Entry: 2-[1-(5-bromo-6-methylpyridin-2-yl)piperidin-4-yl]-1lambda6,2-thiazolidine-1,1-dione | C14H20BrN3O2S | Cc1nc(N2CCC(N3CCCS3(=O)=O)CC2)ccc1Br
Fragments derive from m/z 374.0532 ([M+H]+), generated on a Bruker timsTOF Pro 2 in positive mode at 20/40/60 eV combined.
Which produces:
mz,intensity,formula
142.9496,61,
145.0769,86,C9H9N2+
169.9604,223,C6H5BrN+
198.9867,999,C7H8BrN2+
225.0026,145,C9H10BrN2+
253.0339,369,C11H14BrN2+
374.0533,564,C14H21BrN3O2S+
CCS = 250.7
